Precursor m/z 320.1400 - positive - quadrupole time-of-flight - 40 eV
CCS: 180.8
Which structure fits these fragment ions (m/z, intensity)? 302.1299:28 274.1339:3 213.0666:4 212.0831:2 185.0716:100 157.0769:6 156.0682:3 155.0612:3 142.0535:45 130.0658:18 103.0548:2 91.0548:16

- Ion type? [M+H]+
- Which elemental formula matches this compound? C19H17N3O2
- Proposed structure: Cc1ccc(-n2ccc(=O)c(C(=O)Nc3cccc(C)c3)n2)cc1
